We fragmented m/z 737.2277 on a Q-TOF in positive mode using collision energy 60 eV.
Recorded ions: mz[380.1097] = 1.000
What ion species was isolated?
[2M+Na]+
Molecular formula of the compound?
C17H18F3NO4
Note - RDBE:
8
